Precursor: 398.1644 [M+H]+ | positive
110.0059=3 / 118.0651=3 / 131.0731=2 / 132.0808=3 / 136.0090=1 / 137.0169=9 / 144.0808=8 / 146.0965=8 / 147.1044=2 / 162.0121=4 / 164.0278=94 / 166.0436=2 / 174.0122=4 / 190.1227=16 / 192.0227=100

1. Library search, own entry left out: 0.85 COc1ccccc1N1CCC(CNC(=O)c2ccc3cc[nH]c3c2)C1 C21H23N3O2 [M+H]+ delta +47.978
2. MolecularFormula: C20H23N5O2S
3. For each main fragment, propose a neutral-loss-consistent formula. 192.0227 C8H6N3OS+, 190.1227 C12H16NO+, 164.0278 C7H6N3S+, 144.0808 C10H10N+, 137.0169 C6H5N2S+
4. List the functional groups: amide, aniline nitrogen, benzene ring, morpholine, thiophene
5. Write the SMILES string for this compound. CNc1c(C(=O)NCCc2ccccc2N2CCOCC2)sc2nccnc12
6. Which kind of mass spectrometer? Orbitrap ID-X
7. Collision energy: 60% (normalized)
